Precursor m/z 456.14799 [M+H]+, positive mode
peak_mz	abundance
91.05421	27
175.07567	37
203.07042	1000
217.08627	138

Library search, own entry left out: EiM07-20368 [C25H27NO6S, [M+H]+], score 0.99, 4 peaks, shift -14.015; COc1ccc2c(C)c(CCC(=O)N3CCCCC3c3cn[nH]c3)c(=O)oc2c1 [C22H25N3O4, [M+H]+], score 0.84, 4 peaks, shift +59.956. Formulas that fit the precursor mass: C13H21F3N9O4P (+0.2 ppm), C24H25NO6S (+1.0 ppm), C33H17N3 (-3.4 ppm), C15H25N3O13 (+4.3 ppm), C15H24F3N7O2S2 (+4.9 ppm); 129 CHNOPSFCl formulas within 5 ppm. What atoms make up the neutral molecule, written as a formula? C24H25NO6S. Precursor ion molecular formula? C24H26NO6S+. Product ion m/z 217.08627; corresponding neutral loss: C11H13NO3S. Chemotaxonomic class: Organic acids and derivatives > Carboxylic acids and derivatives. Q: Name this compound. EiM07-29140. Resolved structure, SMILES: Cc1c(CCC(=O)NC(CSCc2ccccc2)C(=O)O)c(=O)oc2c(C)c(O)ccc12. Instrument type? Orbitrap ID-X. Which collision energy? NCE 60.
